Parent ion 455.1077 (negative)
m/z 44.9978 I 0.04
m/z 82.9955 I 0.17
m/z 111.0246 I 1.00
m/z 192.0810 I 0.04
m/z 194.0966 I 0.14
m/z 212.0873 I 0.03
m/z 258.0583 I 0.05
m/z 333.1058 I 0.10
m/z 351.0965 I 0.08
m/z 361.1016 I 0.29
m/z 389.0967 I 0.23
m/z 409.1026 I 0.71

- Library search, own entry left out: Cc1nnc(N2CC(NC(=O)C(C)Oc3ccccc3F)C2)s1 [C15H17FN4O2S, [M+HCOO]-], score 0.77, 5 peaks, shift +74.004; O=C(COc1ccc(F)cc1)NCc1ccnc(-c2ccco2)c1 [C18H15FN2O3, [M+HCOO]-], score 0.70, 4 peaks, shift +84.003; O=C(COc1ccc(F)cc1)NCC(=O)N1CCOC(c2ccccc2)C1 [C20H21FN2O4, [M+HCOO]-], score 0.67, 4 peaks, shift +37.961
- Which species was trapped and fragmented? [M+HCOO]-
- Exact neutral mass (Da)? 410.1100
- Formula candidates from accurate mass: C33H14 (-0.1 ppm), C22H19FN2O3S (-1.3 ppm), C12H15ClF4N10 (-2.6 ppm), C15H26Cl2F2O6 (+5.0 ppm); 109 CHNOPSFCl formulas within 5 ppm
- Which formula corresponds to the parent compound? C22H19FN2O3S
- Annotated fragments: 409.1026 C22H18FN2O3S-; 389.0967 C22H17N2O3S-; 361.1016 C21H17N2O2S-; 111.0246 C9H3-; 82.9955 C4H3S-
- SMILES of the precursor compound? O=C(COc1ccccc1F)Nc1ccc2c(c1)CN(C(=O)c1cccs1)CC2
- Instrument: Orbitrap ID-X
- Which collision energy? merged NCE 15/20/60
